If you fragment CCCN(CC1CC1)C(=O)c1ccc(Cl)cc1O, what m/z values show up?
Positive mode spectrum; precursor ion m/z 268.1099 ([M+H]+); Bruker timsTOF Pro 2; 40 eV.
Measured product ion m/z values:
S (over 30%): 154.9902 | M (5 to 30%): 98.9999	126.9951	114.1283	154.0058 | W (up to 5%): 72.0810	214.0635	172.0165	72.9840
CCS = 159.6
